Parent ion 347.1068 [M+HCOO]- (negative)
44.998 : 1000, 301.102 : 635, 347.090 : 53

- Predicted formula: C16H18N2O2S
- MS2 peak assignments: 301.102 C16H17N2O2S-
- Which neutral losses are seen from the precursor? CH2O2 (formic acid from the adduct) to 301.102
- Structural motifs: amide; benzene ring; thiazole
- Identify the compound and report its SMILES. O=C(Nc1cccc(OCc2cscn2)c1)C1CCCC1
- Which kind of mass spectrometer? Orbitrap ID-X
- CE: NCE 20
